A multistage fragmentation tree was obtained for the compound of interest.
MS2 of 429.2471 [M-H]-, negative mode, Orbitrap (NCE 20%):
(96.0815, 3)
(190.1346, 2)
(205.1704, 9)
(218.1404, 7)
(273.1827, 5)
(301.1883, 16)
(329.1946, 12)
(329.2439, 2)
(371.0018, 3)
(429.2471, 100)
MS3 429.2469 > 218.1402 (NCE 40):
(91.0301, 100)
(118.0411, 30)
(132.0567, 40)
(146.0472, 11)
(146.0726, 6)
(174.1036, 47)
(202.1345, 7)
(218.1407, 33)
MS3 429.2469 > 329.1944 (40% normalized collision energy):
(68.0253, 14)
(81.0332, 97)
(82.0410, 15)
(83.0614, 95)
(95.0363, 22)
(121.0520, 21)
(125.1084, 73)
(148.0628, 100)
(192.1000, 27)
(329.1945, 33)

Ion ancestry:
C19H29N10O2- -(C5H8O2)-> C14H21N10-
Question: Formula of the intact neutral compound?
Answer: C19H30N10O2
Question: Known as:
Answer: BTTAA
Question: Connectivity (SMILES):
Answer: CC(C)(C)n1cc(CN(Cc2cn(CC(=O)O)nn2)Cc2cn(C(C)(C)C)nn2)nn1
